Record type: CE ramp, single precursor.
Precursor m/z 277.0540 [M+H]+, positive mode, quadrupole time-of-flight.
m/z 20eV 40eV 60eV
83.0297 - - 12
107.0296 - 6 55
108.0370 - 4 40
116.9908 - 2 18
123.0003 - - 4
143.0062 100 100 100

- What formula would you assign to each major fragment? 143.0062 C7H5ClF+; 108.0370 C7H5F+; 107.0296 C7H4F+
- Formula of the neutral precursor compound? C14H10ClFN2O
- Suggested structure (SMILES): Cc1ccn(Cc2ccc(F)cc2Cl)c(=O)c1C#N
